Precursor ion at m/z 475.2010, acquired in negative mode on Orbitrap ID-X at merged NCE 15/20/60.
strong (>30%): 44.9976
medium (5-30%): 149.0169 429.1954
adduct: [M+HCOO]-
formula: C22H30N4O3S
precursor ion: C23H31N4O5S-
fragments: 429.1954 C22H29N4O3S-; 44.9976 CHO2-
neutral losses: CH2O2 (formic acid from the adduct) to 429.1954
rdbe: 10
groups: ester; urea; thiophene; pyrazole
smiles: CCOC(=O)C1CCC(CNC(=O)N2CCCn3nc(-c4cccs4)cc3C2)CC1
